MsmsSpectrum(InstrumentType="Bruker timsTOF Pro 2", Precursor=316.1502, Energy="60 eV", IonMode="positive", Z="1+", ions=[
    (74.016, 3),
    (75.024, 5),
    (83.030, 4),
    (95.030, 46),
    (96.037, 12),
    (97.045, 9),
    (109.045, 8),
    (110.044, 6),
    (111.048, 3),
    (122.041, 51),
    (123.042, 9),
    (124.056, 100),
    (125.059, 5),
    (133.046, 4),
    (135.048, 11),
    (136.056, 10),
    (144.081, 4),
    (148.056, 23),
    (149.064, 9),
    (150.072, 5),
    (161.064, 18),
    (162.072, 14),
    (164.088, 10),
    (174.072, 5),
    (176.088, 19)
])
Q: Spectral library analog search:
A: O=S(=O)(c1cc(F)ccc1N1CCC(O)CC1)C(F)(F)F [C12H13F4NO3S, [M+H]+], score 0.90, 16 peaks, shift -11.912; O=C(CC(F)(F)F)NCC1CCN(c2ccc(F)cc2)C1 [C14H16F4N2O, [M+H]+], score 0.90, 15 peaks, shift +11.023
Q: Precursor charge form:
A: [M+H]+
Q: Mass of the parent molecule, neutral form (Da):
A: 315.1417
Q: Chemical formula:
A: C14H22FN3O2S
Q: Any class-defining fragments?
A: 109.045 = fluorobenzyl
Q: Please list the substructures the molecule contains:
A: aniline nitrogen; sulfonamide; benzene ring; pyrrolidine; aryl fluoride
Q: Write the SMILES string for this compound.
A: c1cc(N2CCC(CNS(=O)(=O)NCCC)C2)ccc1F
